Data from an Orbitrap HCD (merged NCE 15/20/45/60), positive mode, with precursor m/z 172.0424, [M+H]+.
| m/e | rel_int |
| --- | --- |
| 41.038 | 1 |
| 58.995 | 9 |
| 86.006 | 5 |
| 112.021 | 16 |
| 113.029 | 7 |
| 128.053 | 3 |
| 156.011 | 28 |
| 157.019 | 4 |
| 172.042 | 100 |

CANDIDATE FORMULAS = C7H9NO2S (-1.6 ppm), C5H3F2N5 (-3.1 ppm), C4H7F2NO4 (+4.7 ppm)
FORMULA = C7H9NO2S
NEUTRAL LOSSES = CH3 (a methyl radical) to 157.019
SMILES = CC(C)c1ncc(C(=O)O)s1
